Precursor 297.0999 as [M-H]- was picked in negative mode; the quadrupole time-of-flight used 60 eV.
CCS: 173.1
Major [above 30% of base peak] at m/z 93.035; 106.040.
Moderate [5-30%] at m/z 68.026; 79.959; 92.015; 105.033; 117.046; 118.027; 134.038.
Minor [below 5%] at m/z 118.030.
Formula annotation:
C15H14N4O3
Deduced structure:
COc1ccccc1C(=O)NCc1nc(-c2ccco2)n[nH]1
